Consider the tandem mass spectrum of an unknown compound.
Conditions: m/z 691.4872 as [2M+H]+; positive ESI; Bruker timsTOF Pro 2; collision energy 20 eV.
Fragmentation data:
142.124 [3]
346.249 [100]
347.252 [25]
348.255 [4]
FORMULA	C20H31N3O2
GROUPS	lactam; urea; benzene ring
SMILES	O=C1CC(CNC(=O)N(CC)C(CC)CC)C(c2ccccc2)N1C
